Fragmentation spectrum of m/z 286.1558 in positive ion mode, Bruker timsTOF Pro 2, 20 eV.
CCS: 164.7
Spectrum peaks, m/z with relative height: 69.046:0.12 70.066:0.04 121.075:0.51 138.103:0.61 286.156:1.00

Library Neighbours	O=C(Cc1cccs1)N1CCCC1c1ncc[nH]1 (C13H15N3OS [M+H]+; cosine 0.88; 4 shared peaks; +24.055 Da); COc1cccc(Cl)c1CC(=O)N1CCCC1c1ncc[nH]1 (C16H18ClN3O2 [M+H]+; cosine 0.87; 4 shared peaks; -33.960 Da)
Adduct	[M+H]+
Neutral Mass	285.1477
Formula	C16H19N3O2
Diagnostic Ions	70.066 = pyrrolinium (proline/pyrrolidine immonium)
Smiles	COc1ccccc1CC(=O)N1CCCC1c1ncc[nH]1
